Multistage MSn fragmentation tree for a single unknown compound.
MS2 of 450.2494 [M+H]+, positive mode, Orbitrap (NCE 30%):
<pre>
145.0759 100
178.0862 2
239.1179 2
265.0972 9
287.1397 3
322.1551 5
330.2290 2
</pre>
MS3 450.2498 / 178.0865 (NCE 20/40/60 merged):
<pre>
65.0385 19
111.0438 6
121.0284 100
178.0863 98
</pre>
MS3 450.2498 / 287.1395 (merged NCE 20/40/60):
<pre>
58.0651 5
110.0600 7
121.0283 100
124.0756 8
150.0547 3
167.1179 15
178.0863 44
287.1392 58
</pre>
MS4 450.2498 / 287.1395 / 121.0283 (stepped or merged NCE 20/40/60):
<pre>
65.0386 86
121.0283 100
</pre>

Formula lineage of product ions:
C25H32N5O3+, minus C15H20N4O gives C10H12NO2+
C25H32N5O3+, minus C9H13N3 gives C16H19N2O3+, minus C9H14N2O gives C7H5O2+
formula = C25H31N5O3
smiles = Cc1ccc2nc(COc3ccccc3C(=O)NCCCN3CCCC(C(N)=O)C3)cn2c1
